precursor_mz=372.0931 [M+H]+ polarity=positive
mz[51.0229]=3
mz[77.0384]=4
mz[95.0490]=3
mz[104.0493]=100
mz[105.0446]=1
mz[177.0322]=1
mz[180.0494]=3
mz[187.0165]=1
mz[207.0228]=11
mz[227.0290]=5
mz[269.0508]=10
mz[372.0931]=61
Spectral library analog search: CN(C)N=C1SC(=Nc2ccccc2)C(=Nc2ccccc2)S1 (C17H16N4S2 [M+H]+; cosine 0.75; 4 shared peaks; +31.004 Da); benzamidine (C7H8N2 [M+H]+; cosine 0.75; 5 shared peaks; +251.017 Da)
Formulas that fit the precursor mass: C17H11F6N3 (+0.3 ppm), C12H18FNO11 (-1.5 ppm), C16H16ClF2N3O3 (+2.7 ppm); 63 CHNOPSFCl formulas within 5 ppm
Which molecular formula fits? C17H11F6N3
Which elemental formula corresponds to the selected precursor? C17H12F6N3+
Determine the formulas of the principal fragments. 269.0508 C10H7F6N2+, 104.0493 C7H6N+, 77.0384 C6H5+
Precursor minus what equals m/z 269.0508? C7H5N
What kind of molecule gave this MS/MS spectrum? 1,3,5-triazines
Connectivity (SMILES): FC(F)(F)C1(C(F)(F)F)N=C(c2ccccc2)NC(c2ccccc2)=N1
Instrument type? Orbitrap ID-X, MSn scans merged into one pseudo-MS2
Collision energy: NCE 15/20/30/40/60 merged
